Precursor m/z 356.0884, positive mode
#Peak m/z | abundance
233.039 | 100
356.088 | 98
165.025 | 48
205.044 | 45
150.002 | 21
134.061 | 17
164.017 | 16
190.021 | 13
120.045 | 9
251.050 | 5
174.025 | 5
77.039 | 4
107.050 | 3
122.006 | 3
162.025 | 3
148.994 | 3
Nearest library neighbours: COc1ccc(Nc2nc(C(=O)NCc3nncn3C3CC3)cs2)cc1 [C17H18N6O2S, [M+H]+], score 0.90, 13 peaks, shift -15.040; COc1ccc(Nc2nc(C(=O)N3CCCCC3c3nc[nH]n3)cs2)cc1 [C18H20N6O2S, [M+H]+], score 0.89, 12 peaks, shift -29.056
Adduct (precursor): [M+H]+
Possible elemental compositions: C15H15F2N3O3S (+2.5 ppm), C10H21F3NO5PS (-5.3 ppm), C17H22ClNOS2 (-5.7 ppm), C16H16F2NO4P (+7.4 ppm), C10H18FN5O4S2 (+7.6 ppm); 112 CHNOPSFCl formulas within 10 ppm
Deduce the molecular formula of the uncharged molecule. C15H15F2N3O3S
Formula, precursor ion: C15H16F2N3O3S+
Peak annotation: 134.061 C5H9FNO2+; 120.045 C7H6NO+; 107.050 C7H7O+; 77.039 C3H6FO+
Loss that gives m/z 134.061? C10H7FN2OS
Assigned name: 4-[3-(difluoromethoxy)azetidine-1-carbonyl]-N-(4-methoxyphenyl)-1,3-thiazol-2-amine
Inferred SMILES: C1C(OC(F)F)CN1C(=O)c1csc(Nc2ccc(OC)cc2)n1
MS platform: Bruker timsTOF Pro 2
Collision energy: stepped 20/40/60 eV
Collision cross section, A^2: 183.1
